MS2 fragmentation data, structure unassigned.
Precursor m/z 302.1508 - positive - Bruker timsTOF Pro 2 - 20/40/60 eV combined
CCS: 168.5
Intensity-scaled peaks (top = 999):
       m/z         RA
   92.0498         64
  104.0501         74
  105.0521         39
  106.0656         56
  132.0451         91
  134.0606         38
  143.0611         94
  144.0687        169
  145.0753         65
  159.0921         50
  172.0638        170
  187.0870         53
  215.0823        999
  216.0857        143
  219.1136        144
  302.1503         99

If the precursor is [M+H]+, then M = 302.1508 - 1.0073 = 301.1435 Da.
At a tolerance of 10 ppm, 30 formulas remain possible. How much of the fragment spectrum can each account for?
C16H19N3O3 +2.9 ppm, 89%
C11H20ClN7O +5.8 ppm, 63%
C10H20N7O2P +6.4 ppm, 84%
C9H16FN9O2 +8.1 ppm, 87%
Record: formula C16H19N3O3; mass accuracy +2.9 ppm; RDBE 9; chosen by fragment support.
Explained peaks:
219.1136 C12H15N2O2+, loss of C4H5NO
215.0823 C12H11N2O2+, loss of morpholine (C4H9NO)
172.0638 C10H8N2O+, loss of C6H12NO2
144.0687 C9H8N2+, loss of C7H12NO3
143.0611 C9H7N2+, loss of C7H13NO3
132.0451 C8H6NO+, loss of C8H14N2O2
104.0501 C7H6N+, loss of C9H14N2O3
Give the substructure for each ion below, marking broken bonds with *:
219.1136 *CNc1cccc(C(=O)N2CCOCC2)c1
215.0823 *C(=O)c1cccc(NCc2cc(C)on2)c1
172.0638 *c1cccc(NCc2cc(*)on2)c1
132.0451 *CNc1cccc(C(*)=O)c1
These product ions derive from Cc1cc(CNc2cccc(C(=O)N3CCOCC3)c2)no1, molecular formula C16H19N3O3.
